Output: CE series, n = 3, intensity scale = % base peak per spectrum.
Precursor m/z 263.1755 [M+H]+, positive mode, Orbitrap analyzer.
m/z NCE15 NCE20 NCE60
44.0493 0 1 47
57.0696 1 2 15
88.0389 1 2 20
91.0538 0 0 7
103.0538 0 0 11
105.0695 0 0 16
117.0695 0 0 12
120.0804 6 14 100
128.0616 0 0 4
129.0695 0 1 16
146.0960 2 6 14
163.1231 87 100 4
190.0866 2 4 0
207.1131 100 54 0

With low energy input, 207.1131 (C11H15N2O2+) is the prominent product ion; with high energy input, 120.0804 (C8H10N+) is.
What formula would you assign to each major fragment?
207.1131 C11H15N2O2+, 163.1231 C10H15N2+, 146.0960 C10H12N+, 129.0695 C10H9+, 120.0804 C8H10N+, 117.0695 C9H9+, 105.0695 C8H9+, 103.0538 C8H7+
Determine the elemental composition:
C15H22N2O2
What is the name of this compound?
tert-Butyl 2-phenylpiperazine-1-carboxylate
Deduced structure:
N1CCN(C(=O)OC(C)(C)C)C(c2ccccc2)C1
